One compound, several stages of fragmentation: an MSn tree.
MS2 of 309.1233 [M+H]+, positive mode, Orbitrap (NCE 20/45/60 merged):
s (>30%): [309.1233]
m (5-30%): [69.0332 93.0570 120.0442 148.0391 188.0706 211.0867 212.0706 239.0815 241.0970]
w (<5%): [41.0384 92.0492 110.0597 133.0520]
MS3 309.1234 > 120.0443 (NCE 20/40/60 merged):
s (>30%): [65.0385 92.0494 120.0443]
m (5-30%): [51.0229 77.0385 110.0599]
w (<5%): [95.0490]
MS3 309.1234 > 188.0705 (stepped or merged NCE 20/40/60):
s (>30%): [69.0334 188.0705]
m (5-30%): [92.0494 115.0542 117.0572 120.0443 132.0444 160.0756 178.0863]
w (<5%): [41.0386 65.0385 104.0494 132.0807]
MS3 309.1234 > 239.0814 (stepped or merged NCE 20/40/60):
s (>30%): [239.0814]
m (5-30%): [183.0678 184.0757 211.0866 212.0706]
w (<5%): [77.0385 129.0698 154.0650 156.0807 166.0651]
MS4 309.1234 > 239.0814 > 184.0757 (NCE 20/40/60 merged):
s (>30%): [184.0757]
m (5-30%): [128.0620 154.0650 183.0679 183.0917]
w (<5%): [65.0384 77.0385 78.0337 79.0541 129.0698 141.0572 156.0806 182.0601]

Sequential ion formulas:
C18H17N2O3+ -(C11H11NO2)-> C7H6NO+
C18H17N2O3+ -(C7H7NO)-> C11H10NO2+
C18H17N2O3+ -(C4H6O)-> C14H11N2O2+ -(C2HNO)-> C12H10NO+
Provide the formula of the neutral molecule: C18H16N2O3. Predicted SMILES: C1(C(=O)Nc2ccc3c(c2)C(=O)Nc2cc(C)ccc2O3)CC1.
